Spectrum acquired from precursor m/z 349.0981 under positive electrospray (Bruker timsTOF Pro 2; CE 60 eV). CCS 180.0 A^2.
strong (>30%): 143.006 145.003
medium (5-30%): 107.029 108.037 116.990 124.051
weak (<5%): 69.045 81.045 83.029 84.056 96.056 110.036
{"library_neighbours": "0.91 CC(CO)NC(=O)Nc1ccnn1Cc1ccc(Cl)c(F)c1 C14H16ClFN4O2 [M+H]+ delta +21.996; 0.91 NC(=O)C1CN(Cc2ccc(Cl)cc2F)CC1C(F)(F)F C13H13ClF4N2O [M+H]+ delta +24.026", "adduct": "[M+H]+", "formula": "C15H14ClFN6O", "fragments": "143.006 C7H5ClF+, 124.051 C5H6N3O+, 108.037 C7H5F+, 107.029 C7H4F+, 96.056 C4H6N3+", "name": "1-{1-[(4-chloro-3-fluorophenyl)methyl]-1H-pyrazol-5-yl}-3-(1-methyl-1H-pyrazol-4-yl)urea", "smiles": "c1c(NC(=O)Nc2ccnn2Cc2ccc(Cl)c(F)c2)cnn1C"}
